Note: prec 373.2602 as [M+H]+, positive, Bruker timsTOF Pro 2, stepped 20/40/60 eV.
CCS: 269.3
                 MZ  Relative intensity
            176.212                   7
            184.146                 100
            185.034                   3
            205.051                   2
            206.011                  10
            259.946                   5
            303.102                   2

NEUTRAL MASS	372.2525
CANDIDATE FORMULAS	C14H32N10S (-0.8 ppm), C21H32N4O2 (+1.1 ppm), C16H33ClN8 (+3.4 ppm), C20H37ClN2O2 (-3.8 ppm), C18H33F5N2 (-9.3 ppm); 25 CHNOPSFCl formulas within 10 ppm
FORMULA	C21H32N4O2
SMILES	CC(C)(C)c1ccc(CNC(=O)N2CCN(CC(=O)NC3CC3)CC2)cc1
